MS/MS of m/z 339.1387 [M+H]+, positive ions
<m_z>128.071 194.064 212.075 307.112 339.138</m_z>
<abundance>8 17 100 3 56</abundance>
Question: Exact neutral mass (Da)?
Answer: 338.1300
Question: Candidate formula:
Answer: C16H22N2O4S
Question: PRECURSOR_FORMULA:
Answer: C16H23N2O4S+
Question: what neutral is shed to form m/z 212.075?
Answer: C6H9NO2
Question: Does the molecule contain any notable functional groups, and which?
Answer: ester; methoxy; carbamate; pyrrolidine; thiazole
Question: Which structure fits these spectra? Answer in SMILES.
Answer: COC(=O)N1CCC(OC(=O)c2sc(C3CCCC3)nc2C)C1
Question: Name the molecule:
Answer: 1-(methoxycarbonyl)pyrrolidin-3-yl 2-cyclopentyl-4-methyl-1,3-thiazole-5-carboxylate
Question: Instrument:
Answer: Bruker timsTOF Pro 2
Question: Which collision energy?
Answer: 20 eV
